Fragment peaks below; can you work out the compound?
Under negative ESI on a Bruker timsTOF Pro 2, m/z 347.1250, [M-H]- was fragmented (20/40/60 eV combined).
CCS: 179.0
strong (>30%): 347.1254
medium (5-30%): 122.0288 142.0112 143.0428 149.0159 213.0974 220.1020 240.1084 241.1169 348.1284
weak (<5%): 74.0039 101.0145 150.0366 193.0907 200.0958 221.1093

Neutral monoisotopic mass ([M-H]-): 347.1250 + 1.0073 = 348.1323 Da
84 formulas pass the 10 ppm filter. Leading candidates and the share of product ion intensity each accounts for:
C13H16F4N6O +0.3 ppm, 89%
C15H22F2N2O3S +1.0 ppm, 89%
C16H15F3N6 +3.6 ppm, 89%
Both C15H22F2N2O3S and C16H15F3N6 annotate the same product ions, yet the formula is C15H22F2N2O3S (+1.0 ppm, RDBE 5).
Here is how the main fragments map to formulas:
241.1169 C12H15F2N2O-, loss of C3H6O2S
221.1093 C12H14FN2O-, loss of C3H7FO2S
200.0958 C12H12N2O-, loss of C3H9F2O2S
150.0366 C8H5FNO-, loss of C7H16FNO2S
149.0159 C7H2FN2O-, loss of C8H19FO2S
143.0428 C6H5F2N2-, loss of C9H16O3S
122.0288 C3H8NO2S-, loss of C12H13F2NO
Fragmentation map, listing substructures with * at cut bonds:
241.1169 *Nc1cc(NC(=O)CCC(C)C)c(F)cc1F
143.0428 *Nc1cc(N*)c(F)cc1F
122.0288 *NS(=O)(=O)CCC
Which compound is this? N-[2,4-difluoro-5-(propane-1-sulfonamido)phenyl]-4-methylpentanamide, C15H22F2N2O3S, SMILES Fc1cc(F)c(NS(=O)(=O)CCC)cc1NC(=O)CCC(C)C.
